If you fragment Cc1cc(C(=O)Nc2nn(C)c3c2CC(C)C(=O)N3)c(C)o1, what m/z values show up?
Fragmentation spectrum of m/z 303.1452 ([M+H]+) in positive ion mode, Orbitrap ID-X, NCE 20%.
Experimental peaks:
INTENSE, over 30%: 303.1452 / 123.0435
FAINT, up to 5%: 182.0919 / 181.1080
